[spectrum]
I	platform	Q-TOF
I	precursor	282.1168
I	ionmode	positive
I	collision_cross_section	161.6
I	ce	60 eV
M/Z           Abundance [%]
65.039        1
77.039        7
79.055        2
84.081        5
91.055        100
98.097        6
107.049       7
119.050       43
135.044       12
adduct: [M+H]+
formula: C14H19NO3S
smiles: CC1CCCN(S(=O)(=O)c2ccc3c(c2)CCO3)C1
